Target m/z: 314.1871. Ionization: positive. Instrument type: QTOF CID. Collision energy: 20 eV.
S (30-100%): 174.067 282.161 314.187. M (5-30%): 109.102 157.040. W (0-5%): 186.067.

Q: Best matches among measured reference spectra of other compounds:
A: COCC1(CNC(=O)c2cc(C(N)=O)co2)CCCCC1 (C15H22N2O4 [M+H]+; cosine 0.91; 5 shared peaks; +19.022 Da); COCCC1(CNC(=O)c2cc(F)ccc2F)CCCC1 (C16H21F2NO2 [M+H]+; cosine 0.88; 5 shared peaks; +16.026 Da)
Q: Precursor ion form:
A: [M+H]+
Q: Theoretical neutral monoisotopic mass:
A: 313.1790
Q: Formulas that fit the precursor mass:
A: C13H26F3N3S (-0.4 ppm), C12H29Cl2N5 (-0.6 ppm), C18H23N3O2 (+2.5 ppm), C8H24FN9OS (-3.3 ppm), C13H29FNO4P (-6.4 ppm); 25 CHNOPSFCl formulas within 10 ppm
Q: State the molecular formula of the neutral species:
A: C18H23N3O2
Q: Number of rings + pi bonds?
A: 9
Q: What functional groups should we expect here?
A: amide, methoxy, pyridine
Q: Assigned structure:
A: COC1CCC(CCNC(=O)c2ccnc3ccncc23)CC1
